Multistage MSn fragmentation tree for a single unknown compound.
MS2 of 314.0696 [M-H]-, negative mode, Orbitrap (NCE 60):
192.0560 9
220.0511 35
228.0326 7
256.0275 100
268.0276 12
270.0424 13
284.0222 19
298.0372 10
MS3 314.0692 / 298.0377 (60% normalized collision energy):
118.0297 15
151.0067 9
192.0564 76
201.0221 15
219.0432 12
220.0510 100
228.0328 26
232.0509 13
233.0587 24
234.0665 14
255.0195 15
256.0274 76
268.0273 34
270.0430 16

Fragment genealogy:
C16H13ClN3O2-, minus CH4 gives C15H9ClN3O2-
What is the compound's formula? C16H14ClN3O2. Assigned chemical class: Benzodiazines. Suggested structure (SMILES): COc1cc2ncnc(Nc3cccc(Cl)c3)c2cc1OC. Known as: Tyrphostin.
